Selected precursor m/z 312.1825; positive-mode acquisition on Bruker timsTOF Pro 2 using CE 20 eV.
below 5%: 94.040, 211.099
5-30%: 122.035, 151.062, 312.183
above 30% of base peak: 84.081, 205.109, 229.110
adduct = [M+H]+
formula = C17H21N5O
name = 3-{4-[(4-methylphenyl)amino]piperidine-1-carbonyl}pyrazin-2-amine
smiles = c1cnc(C(=O)N2CCC(Nc3ccc(C)cc3)CC2)c(N)n1
